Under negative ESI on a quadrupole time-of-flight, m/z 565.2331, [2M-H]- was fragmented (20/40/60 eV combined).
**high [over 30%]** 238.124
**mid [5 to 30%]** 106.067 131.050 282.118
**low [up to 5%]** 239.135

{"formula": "C17H17NO3", "smiles": "C(C(=O)Nc1cccc(CC(=O)O)c1)c1ccc(C)cc1"}
